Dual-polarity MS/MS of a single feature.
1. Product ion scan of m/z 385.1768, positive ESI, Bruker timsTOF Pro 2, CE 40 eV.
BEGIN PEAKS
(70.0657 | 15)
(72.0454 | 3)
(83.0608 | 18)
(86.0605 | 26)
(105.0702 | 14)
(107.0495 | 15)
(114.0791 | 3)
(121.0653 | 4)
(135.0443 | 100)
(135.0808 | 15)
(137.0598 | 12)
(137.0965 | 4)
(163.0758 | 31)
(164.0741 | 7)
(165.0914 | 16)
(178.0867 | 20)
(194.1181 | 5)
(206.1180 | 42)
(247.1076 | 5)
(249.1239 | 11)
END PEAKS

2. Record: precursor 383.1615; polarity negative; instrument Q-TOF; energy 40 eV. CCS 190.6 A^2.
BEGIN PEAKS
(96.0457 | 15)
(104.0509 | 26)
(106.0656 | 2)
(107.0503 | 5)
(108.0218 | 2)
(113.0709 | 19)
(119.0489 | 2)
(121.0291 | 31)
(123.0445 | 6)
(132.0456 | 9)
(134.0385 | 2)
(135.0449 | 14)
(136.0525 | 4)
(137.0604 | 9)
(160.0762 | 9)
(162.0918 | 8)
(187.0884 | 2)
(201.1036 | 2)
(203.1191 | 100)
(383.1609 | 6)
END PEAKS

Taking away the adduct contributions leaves 384.1695 from 385.1768 as [M+H]+; 384.1688 from 383.1615 as [M-H]-.
{"formula": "C21H24N2O5", "fragments": "from the [M-H]- precursor, 203.1191 C12H15N2O-, 121.0291 C7H5O2-, 113.0709 C5H9N2O-, 104.0509 C7H6N-, 96.0457 C5H6NO-", "smiles": "COc1ccc2c(c1)OCCN(C(C)C(=O)NCc1ccc(C(=O)O)cc1)C2"}
